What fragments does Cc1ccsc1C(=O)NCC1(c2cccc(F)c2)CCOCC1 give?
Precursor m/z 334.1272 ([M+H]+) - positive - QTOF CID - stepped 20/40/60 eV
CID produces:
**MEDIUM [5–30 %]** 97.011 [C5H5S+], 127.003, 334.127 [C18H21FNO2S+]
**LARGE [> 30 %]** 125.006 [C6H5OS+]
CCS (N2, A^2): 174.4
